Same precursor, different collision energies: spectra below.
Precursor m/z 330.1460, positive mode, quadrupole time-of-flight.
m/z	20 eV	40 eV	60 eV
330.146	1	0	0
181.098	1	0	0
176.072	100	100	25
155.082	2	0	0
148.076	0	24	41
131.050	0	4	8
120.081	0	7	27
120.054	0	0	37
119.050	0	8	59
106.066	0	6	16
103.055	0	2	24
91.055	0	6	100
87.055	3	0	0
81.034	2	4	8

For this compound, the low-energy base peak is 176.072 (C10H10NO2+) and the high-energy base peak is 91.055 (C7H7+).
Question: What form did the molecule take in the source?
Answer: [M+H]+
Question: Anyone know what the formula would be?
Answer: C17H19N3O4
Question: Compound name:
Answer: 3-[(furan-2-yl)methyl]-3-methyl-1-[1-(3-oxo-3,4-dihydro-2H-1,4-benzoxazin-6-yl)ethyl]urea
Question: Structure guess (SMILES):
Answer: C(c1ccco1)N(C)C(=O)NC(C)c1ccc2c(c1)NC(=O)CO2
